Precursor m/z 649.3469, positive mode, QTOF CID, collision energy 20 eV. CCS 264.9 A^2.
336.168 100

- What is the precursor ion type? [2M+Na]+
- What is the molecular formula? C18H23N3O2
